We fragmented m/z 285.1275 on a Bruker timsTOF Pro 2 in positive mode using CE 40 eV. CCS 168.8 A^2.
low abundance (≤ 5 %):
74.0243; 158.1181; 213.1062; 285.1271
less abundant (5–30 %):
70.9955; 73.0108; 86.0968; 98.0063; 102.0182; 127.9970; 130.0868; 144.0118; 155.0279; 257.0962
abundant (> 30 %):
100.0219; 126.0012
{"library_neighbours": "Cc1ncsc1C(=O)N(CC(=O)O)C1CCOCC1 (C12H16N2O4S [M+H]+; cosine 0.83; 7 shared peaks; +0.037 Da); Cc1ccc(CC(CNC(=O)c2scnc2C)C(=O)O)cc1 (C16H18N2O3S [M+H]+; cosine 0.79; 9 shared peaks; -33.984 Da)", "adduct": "[M+H]+", "formula": "C13H20N2O3S", "neutral_losses": "C2H4 (ethylene) to 257.0962", "smiles": "c1(C(=O)N(CC(=O)OCC)CC(C)C)scnc1C"}
